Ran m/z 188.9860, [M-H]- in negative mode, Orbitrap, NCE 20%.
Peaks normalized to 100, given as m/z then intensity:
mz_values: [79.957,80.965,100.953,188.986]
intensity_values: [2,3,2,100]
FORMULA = C6H6O5S
GROUPS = phenol; sulfonic acid; benzene ring
SMILES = O=S(=O)(O)c1cc(O)ccc1O
NAME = 2,5-Dihydroxybenzenesulfonic Acid
